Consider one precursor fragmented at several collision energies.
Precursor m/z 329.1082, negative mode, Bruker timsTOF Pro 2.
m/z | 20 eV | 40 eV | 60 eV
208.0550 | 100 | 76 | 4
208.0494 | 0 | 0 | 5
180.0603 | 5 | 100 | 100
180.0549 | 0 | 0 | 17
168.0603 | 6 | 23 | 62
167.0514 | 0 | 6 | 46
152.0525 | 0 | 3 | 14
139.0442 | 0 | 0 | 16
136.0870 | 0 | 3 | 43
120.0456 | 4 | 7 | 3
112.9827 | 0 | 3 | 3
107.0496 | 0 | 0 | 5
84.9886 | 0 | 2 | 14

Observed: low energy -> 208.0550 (C9H10N3OS-) base peak; high energy -> 180.0603 (C8H10N3S-) base peak.
adduct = [M-H]-
formula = C16H18N4O2S
smiles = O=C(CSc1nnc(C2CCCC2)[nH]1)NC(=O)c1ccccc1
